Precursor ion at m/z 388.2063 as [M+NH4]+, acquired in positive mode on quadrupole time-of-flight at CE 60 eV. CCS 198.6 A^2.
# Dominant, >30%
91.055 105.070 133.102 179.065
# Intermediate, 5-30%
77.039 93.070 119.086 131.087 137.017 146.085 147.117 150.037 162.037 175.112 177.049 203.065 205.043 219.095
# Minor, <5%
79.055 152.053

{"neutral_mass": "370.1715", "fragments": "179.065 C9H11N2S+; 147.117 C11H15+; 137.017 C6H5N2S+; 133.102 C10H13+; 119.086 C9H11+; 105.070 C8H9+; 93.070 C7H9+; 91.055 C7H7+", "formula": "C21H26N2O2S", "groups": "amide; alcohol; nitrile; thiophene", "smiles": "N#Cc1c(NC(=O)CC23CC4CC(CC(O)(C4)C2)C3)sc2c1CCCC2"}
